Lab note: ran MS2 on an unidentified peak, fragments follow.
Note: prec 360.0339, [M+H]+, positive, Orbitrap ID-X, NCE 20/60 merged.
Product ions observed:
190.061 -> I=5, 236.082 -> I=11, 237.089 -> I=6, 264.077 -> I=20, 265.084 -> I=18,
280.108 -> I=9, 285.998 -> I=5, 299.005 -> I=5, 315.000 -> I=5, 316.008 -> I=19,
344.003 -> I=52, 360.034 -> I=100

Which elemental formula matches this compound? C16H14BrN3O2. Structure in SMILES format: COc1cc2ncnc(Nc3cccc(Br)c3)c2cc1OC.
